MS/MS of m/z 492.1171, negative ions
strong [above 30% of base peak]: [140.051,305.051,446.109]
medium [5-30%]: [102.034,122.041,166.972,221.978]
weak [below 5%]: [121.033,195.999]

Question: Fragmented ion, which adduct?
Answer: [M+HCOO]-
Question: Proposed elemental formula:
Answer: C22H23ClFN3O2S
Question: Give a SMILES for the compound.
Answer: CC(C)(C)c1nc(-c2cccc(Cl)c2)c(CNC(=O)Nc2ccc(CO)c(F)c2)s1
Question: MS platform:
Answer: Orbitrap ID-X
Question: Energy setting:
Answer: NCE 15/20/60 merged
